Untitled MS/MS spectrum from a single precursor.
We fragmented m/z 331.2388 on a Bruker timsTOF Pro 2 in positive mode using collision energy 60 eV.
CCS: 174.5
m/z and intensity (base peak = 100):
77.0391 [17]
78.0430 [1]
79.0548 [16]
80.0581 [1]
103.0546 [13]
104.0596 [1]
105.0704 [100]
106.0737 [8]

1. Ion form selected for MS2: [M+H]+
2. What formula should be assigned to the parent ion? C20H31N2O2+
3. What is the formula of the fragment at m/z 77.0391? C6H5+
4. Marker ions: 77.0391 = phenyl
5. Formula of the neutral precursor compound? C20H30N2O2
6. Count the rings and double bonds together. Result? 7
7. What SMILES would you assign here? Cc1ccccc1CN1CCCN(C(=O)CC(C)(O)C2CC2)CC1
8. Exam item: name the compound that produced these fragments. 3-cyclopropyl-3-hydroxy-1-{4-[(2-methylphenyl)methyl]-1,4-diazepan-1-yl}butan-1-one
